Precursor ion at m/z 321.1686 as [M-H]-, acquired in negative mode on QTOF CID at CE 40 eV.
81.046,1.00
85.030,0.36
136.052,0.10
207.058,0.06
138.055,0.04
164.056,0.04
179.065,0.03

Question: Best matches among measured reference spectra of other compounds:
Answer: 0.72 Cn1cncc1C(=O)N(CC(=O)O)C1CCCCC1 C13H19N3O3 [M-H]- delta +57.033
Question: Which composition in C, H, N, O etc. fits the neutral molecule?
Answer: C14H22N6O3
Question: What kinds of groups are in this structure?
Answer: urea; morpholine
Question: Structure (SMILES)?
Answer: CC1CN(C(=O)NCc2nnnn2C2CC2)CC2(CCOC2)O1
Question: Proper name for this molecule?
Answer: N-[(1-cyclopropyl-1H-1,2,3,4-tetrazol-5-yl)methyl]-7-methyl-2,6-dioxa-9-azaspiro[4.5]decane-9-carboxamide
